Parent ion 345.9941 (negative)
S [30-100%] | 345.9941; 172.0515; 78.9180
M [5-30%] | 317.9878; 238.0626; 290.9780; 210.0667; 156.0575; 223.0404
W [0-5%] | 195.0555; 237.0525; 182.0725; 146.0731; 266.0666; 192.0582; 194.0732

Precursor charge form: [M-H]-
Anyone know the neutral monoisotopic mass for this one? 347.0018
What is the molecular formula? C13H10BrN5O2
What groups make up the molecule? amide; benzene ring; furan; aryl bromide
Structure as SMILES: Cc1ccc(-n2cnnn2)cc1NC(=O)c1ccc(Br)o1
Can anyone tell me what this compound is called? 5-bromo-N-[2-methyl-5-(1H-1,2,3,4-tetrazol-1-yl)phenyl]furan-2-carboxamide
Instrument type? Bruker timsTOF Pro 2
Which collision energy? 20 eV
CCS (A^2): 179.8
